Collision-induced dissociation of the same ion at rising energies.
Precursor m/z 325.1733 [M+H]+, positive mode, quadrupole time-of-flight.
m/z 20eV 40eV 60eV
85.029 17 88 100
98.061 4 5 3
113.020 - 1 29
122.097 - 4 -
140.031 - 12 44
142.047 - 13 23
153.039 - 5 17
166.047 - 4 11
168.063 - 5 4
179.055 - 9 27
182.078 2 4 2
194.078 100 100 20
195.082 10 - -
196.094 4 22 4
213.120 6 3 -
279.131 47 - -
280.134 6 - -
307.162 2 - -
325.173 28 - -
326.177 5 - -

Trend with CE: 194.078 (C11H10F2N+) dominant early, 85.029 (C4H5O2+) dominant late.
Fragments	279.131 C15H17F2N2O+, 196.094 C11H12F2N+, 194.078 C11H10F2N+, 179.055 C10H7F2N+, 166.047 C9H6F2N+, 153.039 C8H5F2N+, 142.047 C7H6F2N+, 140.031 C7H4F2N+
Formula	C17H22F2N2O2
Smiles	CCOC1CC1C(=O)NCC1CCN(c2ccc(F)c(F)c2)C1
